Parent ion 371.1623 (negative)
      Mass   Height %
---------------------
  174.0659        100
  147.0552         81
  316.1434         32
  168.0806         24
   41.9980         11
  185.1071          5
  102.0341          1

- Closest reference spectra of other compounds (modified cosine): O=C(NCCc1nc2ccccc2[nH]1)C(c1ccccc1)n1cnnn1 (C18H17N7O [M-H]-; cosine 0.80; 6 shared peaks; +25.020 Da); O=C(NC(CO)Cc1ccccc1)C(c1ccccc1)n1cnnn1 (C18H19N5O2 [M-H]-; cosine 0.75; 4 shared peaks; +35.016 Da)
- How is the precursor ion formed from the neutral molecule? [M-H]-
- What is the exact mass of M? 372.1699
- From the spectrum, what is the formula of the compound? C21H20N6O
- Are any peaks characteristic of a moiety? 41.9980 = cyanate
- Library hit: (2S)-2-phenyl-N-(2,3,4,9-tetrahydro-1H-carbazol-1-yl)-2-(1H-tetrazol-1-yl)acetamide
- SMILES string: c1ccc2c3c([nH]c2c1)C(NC(=O)C(c1ccccc1)n1cnnn1)CCC3
- Instrument: Orbitrap ID-X
- Which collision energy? 20% (normalized)
